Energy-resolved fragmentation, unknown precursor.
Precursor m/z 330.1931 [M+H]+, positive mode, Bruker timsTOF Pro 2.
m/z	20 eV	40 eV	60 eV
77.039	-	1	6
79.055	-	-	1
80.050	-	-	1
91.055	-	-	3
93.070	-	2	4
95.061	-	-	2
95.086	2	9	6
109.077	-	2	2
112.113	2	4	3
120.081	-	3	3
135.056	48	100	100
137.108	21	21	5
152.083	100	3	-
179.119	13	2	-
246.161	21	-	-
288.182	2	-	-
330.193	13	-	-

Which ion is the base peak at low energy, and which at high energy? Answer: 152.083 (C7H10N3O+) and 135.056 (C7H7N2O+), respectively.
1. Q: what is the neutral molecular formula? C17H23N5O2
2. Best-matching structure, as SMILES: c1(C)nc(C2(NC(=O)c3n[nH]c4c3CCC4)CCCCCC2)no1
